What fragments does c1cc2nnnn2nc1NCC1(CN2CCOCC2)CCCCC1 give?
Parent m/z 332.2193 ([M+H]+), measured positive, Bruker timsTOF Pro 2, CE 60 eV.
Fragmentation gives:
s (> 30 %) at m/z 100.0764 [C5H10NO+].
m (5–30 %) at m/z 67.0547 [C5H7+] / 70.0652 [C4H8N+] / 72.0814 [C4H10N+] / 94.0408 / 98.0608 [C5H8NO+].
w (≤ 5 %) at m/z 111.0669 / 123.0674.
CCS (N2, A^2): 174.9
